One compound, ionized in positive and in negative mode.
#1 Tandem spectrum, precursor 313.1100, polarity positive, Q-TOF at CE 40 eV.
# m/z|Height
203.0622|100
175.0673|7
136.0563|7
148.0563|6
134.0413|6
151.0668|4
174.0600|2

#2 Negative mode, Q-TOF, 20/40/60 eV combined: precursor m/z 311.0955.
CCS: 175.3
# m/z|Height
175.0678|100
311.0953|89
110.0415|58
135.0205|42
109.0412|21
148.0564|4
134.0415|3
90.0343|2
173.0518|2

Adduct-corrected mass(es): 312.1027 from 313.1100 as [M+H]+, 312.1028 from 311.0955 as [M-H]-.
{"formula": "C16H13FN4O2", "fragments": "from the [M+H]+ precursor, 203.0622 C11H8FN2O+, 175.0673 C10H8FN2+", "smiles": "Cc1c(C(=O)Nc2cccnc2O)cnn1-c1ccc(F)cc1"}
